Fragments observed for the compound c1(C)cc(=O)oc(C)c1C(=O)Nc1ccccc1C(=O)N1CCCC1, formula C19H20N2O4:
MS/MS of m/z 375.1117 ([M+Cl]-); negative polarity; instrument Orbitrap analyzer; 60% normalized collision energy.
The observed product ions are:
44.9978,0.14
79.0547,0.43
81.0340,0.41
92.0499,0.18
120.0449,0.22
123.0446,1.00
149.0237,0.18
189.1027,0.39
